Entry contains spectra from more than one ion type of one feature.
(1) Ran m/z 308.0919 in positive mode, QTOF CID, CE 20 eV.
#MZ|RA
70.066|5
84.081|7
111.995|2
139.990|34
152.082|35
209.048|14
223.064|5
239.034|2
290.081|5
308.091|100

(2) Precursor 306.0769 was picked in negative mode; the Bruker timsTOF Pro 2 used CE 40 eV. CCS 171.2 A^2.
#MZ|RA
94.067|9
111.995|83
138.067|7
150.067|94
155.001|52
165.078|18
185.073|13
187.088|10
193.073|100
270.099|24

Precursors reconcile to 307.0846 from 308.0919 as [M+H]+; 307.0842 from 306.0769 as [M-H]-.
What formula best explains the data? C13H14ClN5O2
Dominant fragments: from the [M+H]+ precursor, 223.064 C11H12ClN2O+, 209.048 C10H10ClN2O+, 152.082 C7H10N3O+, 139.990 C6H3ClNO+, 84.081 C5H10N+
What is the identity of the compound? 5-[1-(5-chloropyridine-3-carbonyl)piperidin-2-yl]-2,3-dihydro-1H-1,2,4-triazol-3-one
Resolved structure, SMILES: O=C(c1cncc(Cl)c1)N1CCCCC1c1nc(=O)[nH][nH]1
